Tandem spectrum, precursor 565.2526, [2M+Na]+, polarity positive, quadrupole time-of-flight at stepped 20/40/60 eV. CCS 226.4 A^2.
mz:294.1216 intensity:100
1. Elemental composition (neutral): C15H17N3O2
